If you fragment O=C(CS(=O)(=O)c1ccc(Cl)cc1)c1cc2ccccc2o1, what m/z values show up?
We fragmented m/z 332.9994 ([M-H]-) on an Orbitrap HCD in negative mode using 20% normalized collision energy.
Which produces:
332.9983 , 100 C16H10ClO4S- / 214.9565 , 16 C8H4ClO3S- / 126.9949 , 5
